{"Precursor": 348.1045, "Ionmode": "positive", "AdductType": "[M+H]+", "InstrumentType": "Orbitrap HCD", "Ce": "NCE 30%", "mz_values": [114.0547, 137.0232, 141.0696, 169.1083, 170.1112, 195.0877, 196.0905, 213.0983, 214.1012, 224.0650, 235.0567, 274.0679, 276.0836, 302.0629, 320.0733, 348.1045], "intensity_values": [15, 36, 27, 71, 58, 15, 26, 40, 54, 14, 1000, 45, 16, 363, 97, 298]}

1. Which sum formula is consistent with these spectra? C18H15F2NO4
2. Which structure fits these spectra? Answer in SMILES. CCOC(=O)C1=C(N)Oc2cc(O)ccc2C1c1ccc(F)cc1F
